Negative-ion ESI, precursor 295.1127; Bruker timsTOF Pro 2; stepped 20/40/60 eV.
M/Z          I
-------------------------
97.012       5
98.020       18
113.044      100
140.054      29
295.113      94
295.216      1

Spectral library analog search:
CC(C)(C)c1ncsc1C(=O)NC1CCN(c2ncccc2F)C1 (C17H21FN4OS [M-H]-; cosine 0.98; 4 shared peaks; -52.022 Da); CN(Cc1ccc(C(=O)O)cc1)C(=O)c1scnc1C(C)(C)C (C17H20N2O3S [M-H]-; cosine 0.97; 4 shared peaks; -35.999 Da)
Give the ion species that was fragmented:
[M-H]-
Neutral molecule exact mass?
296.1195
Give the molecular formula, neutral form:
C14H20N2O3S
Structural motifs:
carboxylic acid; amide; piperidine; thiazole
Tentative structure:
CC(C)(C)c1ncsc1C(=O)N1CCC(C(=O)O)CC1
Molecule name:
1-(4-tert-butyl-1,3-thiazole-5-carbonyl)piperidine-4-carboxylic acid
